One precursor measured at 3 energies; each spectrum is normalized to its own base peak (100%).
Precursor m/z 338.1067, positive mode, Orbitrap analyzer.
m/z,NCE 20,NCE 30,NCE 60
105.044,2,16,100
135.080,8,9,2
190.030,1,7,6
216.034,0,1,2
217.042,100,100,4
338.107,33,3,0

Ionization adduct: [M+H]+
Formula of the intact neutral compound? C17H15N5OS
What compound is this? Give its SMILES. Cc1cccc(C)c1OCc1nn2c(-c3ccccn3)nnc2s1
